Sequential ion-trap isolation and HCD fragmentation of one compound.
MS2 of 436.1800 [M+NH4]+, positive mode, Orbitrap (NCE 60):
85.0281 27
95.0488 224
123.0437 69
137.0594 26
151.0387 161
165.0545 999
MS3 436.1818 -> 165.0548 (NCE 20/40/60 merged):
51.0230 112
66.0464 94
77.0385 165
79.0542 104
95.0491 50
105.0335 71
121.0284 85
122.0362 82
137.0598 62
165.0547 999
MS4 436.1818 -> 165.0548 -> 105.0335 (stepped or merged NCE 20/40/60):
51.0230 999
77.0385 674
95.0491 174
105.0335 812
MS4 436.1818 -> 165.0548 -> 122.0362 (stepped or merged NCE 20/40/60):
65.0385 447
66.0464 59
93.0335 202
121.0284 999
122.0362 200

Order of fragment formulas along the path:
C18H30NO11+ -(C9H21NO8)-> C9H9O3+ -(C2H4O2)-> C7H5O+
C18H30NO11+ -(C9H21NO8)-> C9H9O3+ -(C2H3O)-> C7H6O2+
Top-ranked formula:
C18H26O11
Name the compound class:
Prenol lipids / Terpene glycosides
Which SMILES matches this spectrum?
CC=C1C(OC2OC(CO)C(O)C(O)C2O)OC=C(C(=O)OC)C1CC(=O)OC
Library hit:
oleoside dimethyl ester
Which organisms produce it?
Fraxinus excelsior, Ligustrum lucidum, Olea europaea, Jasminum polyanthum, among others
